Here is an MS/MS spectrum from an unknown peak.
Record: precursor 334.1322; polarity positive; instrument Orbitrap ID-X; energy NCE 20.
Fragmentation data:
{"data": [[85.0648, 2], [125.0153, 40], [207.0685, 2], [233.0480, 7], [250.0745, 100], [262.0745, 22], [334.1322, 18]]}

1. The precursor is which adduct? [M+H]+
2. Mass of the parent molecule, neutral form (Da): 333.1244
3. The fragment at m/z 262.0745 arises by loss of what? C4H8O
4. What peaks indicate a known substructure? 125.0153 = chlorobenzyl
5. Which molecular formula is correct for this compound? C17H20ClN3O2
6. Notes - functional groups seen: amide, benzene ring, pyrazole, aryl chloride
7. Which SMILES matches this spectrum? C1(n2nc(C)cc2C(=O)NCc2ccccc2Cl)CCOCC1
